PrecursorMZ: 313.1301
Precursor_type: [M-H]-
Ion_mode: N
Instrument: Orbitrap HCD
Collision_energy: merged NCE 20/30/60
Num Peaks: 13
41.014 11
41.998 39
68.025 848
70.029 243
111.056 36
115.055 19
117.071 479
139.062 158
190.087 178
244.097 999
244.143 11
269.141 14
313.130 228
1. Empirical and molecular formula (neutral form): C16H18N4O3
2. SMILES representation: O=C(O)C1CN(C(=O)CCn2ccnn2)CC1c1ccccc1
